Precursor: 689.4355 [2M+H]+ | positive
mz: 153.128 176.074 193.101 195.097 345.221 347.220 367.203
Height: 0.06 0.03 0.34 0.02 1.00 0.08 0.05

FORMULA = C17H32N2O3S
FRAGMENTS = 153.128 C10H17O+
GROUPS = amide, sulfonamide, piperidine
SMILES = CC1(C)CCCCC1CC(=O)NCC1CCN(S(C)(=O)=O)CC1
INSTRUMENT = Bruker timsTOF Pro 2
COLLISION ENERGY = 40 eV
CCS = 264.5
